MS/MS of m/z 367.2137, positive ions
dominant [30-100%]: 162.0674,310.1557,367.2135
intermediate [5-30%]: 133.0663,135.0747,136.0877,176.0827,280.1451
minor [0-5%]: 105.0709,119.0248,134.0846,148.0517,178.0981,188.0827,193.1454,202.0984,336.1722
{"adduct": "[M+H]+", "formula": "C21H26N4O2", "fragments": "310.1557 C18H20N3O2+, 176.0827 C9H10N3O+, 162.0674 C8H8N3O+", "rdbe": "11", "smiles": "CN1CCN(c2ccc(NC(=O)CC3OCCc4ccccc43)cn2)CC1", "instrument": "Bruker timsTOF Pro 2", "collision_energy": "20/40/60 eV combined", "ccs": "195.9"}
